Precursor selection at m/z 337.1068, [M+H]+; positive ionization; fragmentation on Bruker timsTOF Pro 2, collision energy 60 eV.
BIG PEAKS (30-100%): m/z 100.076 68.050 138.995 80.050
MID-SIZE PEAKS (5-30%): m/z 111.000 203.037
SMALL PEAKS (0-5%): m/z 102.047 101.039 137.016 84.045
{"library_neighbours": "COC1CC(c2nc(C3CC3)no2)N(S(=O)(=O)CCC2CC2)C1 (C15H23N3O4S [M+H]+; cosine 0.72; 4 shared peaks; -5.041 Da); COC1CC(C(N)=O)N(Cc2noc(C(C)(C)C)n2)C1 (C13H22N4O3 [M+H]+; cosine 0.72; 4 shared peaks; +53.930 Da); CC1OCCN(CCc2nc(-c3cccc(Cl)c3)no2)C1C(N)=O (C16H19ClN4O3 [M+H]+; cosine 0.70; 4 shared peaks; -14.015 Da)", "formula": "C15H17ClN4O3", "smiles": "COC1CC(C(N)=O)N(Cc2nnc(-c3ccccc3Cl)o2)C1"}
